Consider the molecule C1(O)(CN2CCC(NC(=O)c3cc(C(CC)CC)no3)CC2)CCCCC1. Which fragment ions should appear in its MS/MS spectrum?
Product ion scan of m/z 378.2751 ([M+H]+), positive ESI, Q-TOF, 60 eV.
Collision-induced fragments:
79.056 <143> C6H7+
82.066 <206> C5H8N+
84.082 <236> C5H10N+
93.071 <430> C7H9+
95.087 <999> C7H11+
96.081 <139> C6H10N+
107.086 <147> C8H11+
124.113 <137> C8H14N+
126.129 <193> C8H16N+
135.117 <140> C10H15+
138.092 <836> C8H12NO+
139.089 <373> C7H11N2O+
165.066 <524> C8H9N2O2+
166.087 <141> C9H12NO2+
178.160 <353> C12H20N+
221.166 <269> C13H21N2O+
CCS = 203.4
